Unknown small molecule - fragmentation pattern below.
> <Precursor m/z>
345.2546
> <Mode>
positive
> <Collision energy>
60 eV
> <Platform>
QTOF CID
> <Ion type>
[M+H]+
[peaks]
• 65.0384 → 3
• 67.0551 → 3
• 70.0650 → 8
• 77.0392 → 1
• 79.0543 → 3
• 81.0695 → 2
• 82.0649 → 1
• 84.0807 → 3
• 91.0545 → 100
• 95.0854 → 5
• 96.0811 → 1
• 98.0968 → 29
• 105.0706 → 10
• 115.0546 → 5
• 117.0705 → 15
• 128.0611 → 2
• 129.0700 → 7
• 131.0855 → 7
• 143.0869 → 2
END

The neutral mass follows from [M+H]+ as 345.2546 - 1.0073 = 344.2473 Da.
How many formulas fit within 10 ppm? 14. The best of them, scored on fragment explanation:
C14H32N8S +0.8 ppm, 82%
C21H32N2O2 +2.7 ppm, 100%
C14H29FN8O +7.2 ppm, 84%
C16H30F2N6 -7.8 ppm, 86%
C19H31F3N2 +9.8 ppm, 82%
Fragments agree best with C21H32N2O2, which has 7 rings plus double bonds and a +2.7 ppm error.
MS2 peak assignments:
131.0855 C10H11+, loss of C11H22N2O2
129.0700 C10H9+, loss of C11H24N2O2
117.0705 C9H9+, loss of C12H24N2O2
105.0706 C8H9+, loss of C13H24N2O2
98.0968 C6H12N+, loss of C15H21NO2
91.0545 C7H7+, loss of C14H26N2O2; benzyl/tropylium
70.0650 C4H8N+, loss of C17H25NO2
Candidate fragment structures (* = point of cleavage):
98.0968 *CN1CCC(*)CC1
91.0545 *C(*)c1ccccc1
These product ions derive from CN(CC(=O)O)C1CCN(CC2CCC(c3ccccc3)CC2)CC1, molecular formula C21H32N2O2.
